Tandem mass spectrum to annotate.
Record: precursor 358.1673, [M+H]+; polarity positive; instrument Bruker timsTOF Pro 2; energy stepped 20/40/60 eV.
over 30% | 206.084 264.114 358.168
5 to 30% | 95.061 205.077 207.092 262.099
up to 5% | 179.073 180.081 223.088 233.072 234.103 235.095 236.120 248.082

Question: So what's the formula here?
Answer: C21H19N5O
Question: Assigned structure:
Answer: CN(Cc1cnn(C)c1)C(=O)c1cc(-c2ccncc2)nc2ccccc12
Question: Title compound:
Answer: N-methyl-N-[(1-methyl-1H-pyrazol-4-yl)methyl]-2-(pyridin-4-yl)quinoline-4-carboxamide
